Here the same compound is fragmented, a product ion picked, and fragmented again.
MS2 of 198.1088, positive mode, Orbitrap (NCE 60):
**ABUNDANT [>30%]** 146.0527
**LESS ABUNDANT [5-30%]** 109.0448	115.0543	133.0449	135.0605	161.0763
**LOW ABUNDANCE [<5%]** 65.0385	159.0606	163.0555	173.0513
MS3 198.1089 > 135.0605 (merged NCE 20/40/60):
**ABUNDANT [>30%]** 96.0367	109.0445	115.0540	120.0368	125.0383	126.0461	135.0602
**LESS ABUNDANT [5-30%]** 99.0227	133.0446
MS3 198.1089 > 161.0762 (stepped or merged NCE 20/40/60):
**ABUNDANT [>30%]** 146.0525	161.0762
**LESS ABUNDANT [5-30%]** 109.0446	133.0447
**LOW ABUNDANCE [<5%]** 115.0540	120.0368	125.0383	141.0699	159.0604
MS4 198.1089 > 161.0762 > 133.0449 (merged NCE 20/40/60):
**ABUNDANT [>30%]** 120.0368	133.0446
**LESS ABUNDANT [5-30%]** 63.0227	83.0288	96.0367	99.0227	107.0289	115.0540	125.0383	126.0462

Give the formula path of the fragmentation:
C11H14F2N+ -(FH4N)-> C11H10F+ -(C2H4)-> C9H6F+
- Which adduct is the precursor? [M+H]+
- Identify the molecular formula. C11H13F2N
- Candidate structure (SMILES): NCC(=CF)CCc1ccc(F)cc1
- What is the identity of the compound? Mofegiline
